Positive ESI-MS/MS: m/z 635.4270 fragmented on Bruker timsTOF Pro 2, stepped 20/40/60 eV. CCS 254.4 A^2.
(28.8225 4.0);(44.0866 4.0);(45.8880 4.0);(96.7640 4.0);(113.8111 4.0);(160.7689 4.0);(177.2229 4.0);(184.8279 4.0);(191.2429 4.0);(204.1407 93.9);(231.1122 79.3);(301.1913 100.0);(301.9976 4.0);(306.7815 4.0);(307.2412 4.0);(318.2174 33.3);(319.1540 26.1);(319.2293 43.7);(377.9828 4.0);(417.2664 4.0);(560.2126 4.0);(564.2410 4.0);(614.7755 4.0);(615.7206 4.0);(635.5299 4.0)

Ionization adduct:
[2M+H]+
What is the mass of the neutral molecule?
317.2103
Formula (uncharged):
C18H27N3O2
Give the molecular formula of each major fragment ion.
318.2174 C18H28N3O2+, 301.1913 C18H25N2O2+, 231.1122 C13H15N2O2+
Predicted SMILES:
C1(C(N)=O)CCCN1C(=O)c1cccc(NC(C)C(C)C)c1C
